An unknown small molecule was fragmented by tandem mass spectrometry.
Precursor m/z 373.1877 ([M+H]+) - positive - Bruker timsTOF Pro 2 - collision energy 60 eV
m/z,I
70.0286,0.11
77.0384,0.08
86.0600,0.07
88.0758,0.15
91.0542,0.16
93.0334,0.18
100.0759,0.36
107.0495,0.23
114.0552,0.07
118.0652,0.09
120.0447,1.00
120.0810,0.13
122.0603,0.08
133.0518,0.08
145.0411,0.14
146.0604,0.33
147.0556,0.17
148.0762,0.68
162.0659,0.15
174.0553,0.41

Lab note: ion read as [M+H]+, so M = 373.1877 - 1.0073 = 372.1804 Da.
Candidates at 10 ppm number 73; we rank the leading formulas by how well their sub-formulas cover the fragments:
C12H24N10O2S 0.0 ppm, 100%
C19H24N4O4 +1.8 ppm, 100%
C17H26F2N4OS +2.4 ppm, 100%
C13H25N8O3P +4.6 ppm, 100%
C17H21FN8O -4.9 ppm, 100%
Coverage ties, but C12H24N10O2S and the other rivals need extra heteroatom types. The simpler C19H24N4O4 is right (+1.8 ppm; RDBE 10).
Fragment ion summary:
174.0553 C10H8NO2+, loss of C9H17N3O2
148.0762 C9H10NO+, loss of C10H15N3O3
147.0556 C8H7N2O+, loss of C11H18N2O3
146.0604 C9H8NO+, loss of C10H17N3O3
120.0447 C7H6NO+, loss of C12H19N3O3
107.0495 C7H7O+, loss of C12H18N4O3
100.0759 C5H10NO+, loss of C14H15N3O3; methylene-morpholinium
93.0334 C6H5O+, loss of C13H20N4O3
91.0542 C7H7+, loss of C12H18N4O4
Our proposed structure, CCCc1nc(CN2CC(C(=O)N3CCOCC3)Oc3ccccc32)no1, matches the formula C19H24N4O4.
